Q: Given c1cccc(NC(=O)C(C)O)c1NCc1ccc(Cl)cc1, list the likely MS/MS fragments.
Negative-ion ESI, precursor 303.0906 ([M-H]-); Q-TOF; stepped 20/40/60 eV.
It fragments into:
Tall, over 30% at m/z 117.0463, 133.0411, 231.0691, 241.0536, 303.0899.
Medium, 5 to 30% at m/z 106.0530, 111.0010, 125.0165.
Collision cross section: 184.0
